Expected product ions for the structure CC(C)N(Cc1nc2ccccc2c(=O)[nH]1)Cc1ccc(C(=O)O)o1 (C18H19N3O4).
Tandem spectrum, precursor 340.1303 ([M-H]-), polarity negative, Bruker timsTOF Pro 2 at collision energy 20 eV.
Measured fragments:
mz,intensity,formula
159.0567,10,C9H7N2O-
216.1147,10,C12H14N3O-
296.1412,100,C17H18N3O2-
340.1311,11,C18H18N3O4-
Ion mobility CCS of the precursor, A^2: 181.1
